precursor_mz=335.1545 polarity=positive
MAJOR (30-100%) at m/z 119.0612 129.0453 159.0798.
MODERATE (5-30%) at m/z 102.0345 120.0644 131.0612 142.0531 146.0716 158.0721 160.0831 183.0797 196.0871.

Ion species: [M+H]+
Possible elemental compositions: C14H16F2N8 (+1.9 ppm), C16H22N4O2S (+2.6 ppm), C11H23ClN8S (+5.2 ppm); 55 CHNOPSFCl formulas within 10 ppm
Anyone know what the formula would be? C16H22N4O2S
Major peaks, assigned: 158.0721 C9H8N3+; 146.0716 C8H8N3+; 129.0453 C8H5N2+
Structure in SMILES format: n1c(CN(C(C)CS(C)(=O)=O)C2CC2)nc(N)c2ccccc12
MS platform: Bruker timsTOF Pro 2
Collision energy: 60 eV
CCS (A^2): 173.7
